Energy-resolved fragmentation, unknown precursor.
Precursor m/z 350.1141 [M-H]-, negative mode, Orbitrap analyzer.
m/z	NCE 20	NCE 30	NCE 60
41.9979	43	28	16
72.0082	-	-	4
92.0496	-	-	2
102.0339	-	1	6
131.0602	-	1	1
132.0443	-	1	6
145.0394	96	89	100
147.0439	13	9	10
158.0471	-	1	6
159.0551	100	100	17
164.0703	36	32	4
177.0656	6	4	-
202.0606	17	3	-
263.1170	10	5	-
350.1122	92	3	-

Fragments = 202.0606 C10H8N3O2-; 164.0703 C9H10NO2-; 159.0551 C9H7N2O-; 41.9979 CNO-
Formula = C19H17N3O4
Smiles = C(=O)(Cn1cnc2ccccc2c1=O)NC(Cc1ccccc1)C(=O)O
